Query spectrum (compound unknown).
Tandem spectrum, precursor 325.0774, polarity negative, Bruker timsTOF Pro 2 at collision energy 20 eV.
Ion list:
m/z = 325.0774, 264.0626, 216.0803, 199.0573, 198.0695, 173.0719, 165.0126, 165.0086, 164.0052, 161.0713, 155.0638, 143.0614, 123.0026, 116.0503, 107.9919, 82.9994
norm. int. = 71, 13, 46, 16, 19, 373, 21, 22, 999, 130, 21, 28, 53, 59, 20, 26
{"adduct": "[M-H]-", "formula": "C16H14N4O2S", "smiles": "NC(=O)C1Cc2ccccc2N1Cc1nc(-c2cccs2)no1"}
